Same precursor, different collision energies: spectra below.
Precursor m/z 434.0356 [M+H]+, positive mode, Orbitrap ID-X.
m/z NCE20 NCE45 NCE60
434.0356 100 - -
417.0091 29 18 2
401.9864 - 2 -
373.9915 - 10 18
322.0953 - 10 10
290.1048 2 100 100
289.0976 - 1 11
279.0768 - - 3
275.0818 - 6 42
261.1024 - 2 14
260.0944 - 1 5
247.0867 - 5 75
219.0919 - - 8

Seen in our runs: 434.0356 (C18H17IN3O2+) tops the low-energy scan, 290.1048 (C18H14N2O2+) tops the high-energy scan.
{"fragments": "417.0091 C18H14IN2O2+, 373.9915 C16H11IN2O+, 290.1048 C18H14N2O2+, 289.0976 C18H13N2O2+, 275.0818 C17H11N2O2+, 261.1024 C17H13N2O+", "formula": "C18H16IN3O2", "smiles": "COc1cccc(Nc2c(C(N)=O)cnc3c(C)cc(I)cc23)c1"}
